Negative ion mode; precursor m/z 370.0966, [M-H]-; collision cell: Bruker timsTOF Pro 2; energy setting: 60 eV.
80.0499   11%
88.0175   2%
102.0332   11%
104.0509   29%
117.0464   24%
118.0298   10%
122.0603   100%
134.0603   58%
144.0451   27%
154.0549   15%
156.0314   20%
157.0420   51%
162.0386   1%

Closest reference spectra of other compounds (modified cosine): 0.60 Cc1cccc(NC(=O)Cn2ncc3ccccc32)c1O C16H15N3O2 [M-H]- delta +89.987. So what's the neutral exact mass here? 371.1037. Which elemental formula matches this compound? C19H18ClN3O3. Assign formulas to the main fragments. 134.0603 C8H8NO-, 122.0603 C7H8NO-, 104.0509 C7H6N-. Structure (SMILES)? Cc1cc(C)c(CNC(=O)c2c(-c3ccccc3Cl)noc2C)c(=O)[nH]1.
